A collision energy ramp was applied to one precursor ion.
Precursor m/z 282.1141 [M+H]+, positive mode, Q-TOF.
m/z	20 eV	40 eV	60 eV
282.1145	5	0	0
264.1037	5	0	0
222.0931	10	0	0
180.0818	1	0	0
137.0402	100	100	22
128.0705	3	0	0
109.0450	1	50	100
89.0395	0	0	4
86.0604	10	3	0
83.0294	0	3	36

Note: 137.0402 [C8H6FO+] is the top peak at low CE, replaced by 109.0450 [C7H6F+] once the energy is high.
{"fragments": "222.0931 C12H13FNO2+; 137.0402 C8H6FO+; 109.0450 C7H6F+", "formula": "C14H16FNO4", "smiles": "Cc1cc(C(=O)N2CCOCC2CC(=O)O)ccc1F"}
